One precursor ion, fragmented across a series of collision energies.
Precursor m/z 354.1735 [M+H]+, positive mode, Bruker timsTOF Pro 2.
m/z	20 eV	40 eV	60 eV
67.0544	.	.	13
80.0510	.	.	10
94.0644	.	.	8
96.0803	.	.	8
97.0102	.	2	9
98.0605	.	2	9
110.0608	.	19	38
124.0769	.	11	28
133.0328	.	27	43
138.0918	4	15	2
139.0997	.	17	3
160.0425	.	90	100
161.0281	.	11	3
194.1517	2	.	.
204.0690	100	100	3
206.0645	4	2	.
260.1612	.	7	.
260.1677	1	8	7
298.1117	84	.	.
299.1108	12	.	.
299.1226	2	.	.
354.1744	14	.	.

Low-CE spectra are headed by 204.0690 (C8H14NO3S+); high-CE spectra are headed by 160.0425 (C6H10NO2S+).
- Which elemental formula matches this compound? C18H27NO4S
- Proposed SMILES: CC(C)(C)c1ccc(OCCNC(=O)CC2CCS(=O)(=O)C2)cc1
